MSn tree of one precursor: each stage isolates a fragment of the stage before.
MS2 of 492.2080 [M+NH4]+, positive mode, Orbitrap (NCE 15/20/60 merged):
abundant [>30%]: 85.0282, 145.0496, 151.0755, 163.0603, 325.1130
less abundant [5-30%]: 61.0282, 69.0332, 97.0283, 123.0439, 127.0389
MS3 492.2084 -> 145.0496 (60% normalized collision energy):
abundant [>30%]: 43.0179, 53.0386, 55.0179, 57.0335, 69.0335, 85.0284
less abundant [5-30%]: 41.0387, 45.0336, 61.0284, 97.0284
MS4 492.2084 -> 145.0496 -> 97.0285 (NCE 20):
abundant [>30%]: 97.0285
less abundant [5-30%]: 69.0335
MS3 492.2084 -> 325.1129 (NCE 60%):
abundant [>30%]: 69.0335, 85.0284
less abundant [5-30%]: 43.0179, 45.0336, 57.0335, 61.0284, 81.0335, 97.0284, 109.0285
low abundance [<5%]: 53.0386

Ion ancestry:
C21H34NO12+ -(C15H25NO8)-> C6H9O4+ -(CH4O2)-> C5H5O2+
Determine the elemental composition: C21H30O12
Biosynthesis-based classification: Shikimates and Phenylpropanoids / Phenylpropanoids (C6-C3)
In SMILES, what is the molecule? C=CCc1ccc(OC2OC(CO)C(O)C(O)C2O)c(OC2OC(CO)C(O)C(O)C2O)c1
What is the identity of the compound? 3,4-Dihydroxyallylbenzene 3,4-di-O-glucoside
